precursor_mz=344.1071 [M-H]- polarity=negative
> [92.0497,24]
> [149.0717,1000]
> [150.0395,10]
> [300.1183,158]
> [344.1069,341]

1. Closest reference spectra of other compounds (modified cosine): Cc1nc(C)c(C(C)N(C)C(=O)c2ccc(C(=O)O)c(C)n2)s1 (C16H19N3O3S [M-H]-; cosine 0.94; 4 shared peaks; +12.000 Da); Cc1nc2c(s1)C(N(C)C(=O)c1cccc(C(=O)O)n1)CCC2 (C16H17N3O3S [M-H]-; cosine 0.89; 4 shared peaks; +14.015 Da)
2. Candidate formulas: C17H19N3O3S (-1.0 ppm), C12H14F3N7O2 (-5.0 ppm), C9H24ClN7OS2 (-8.3 ppm), C13H25ClFNO4S (-9.6 ppm); 75 CHNOPSFCl formulas within 10 ppm
3. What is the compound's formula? C17H19N3O3S
4. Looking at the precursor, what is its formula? C17H18N3O3S-
5. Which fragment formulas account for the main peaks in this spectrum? 300.1183 C16H18N3OS-; 149.0717 C8H9N2O-
6. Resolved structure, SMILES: Cc1nc2c(s1)C(N(C)C(=O)c1ccc(C(=O)O)c(C)n1)CCC2
7. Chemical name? 2-methyl-6-[methyl(2-methyl-4,5,6,7-tetrahydro-1,3-benzothiazol-7-yl)carbamoyl]pyridine-3-carboxylic acid
8. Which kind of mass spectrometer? Bruker timsTOF Pro 2
9. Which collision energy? 20 eV
10. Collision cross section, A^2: 202.1
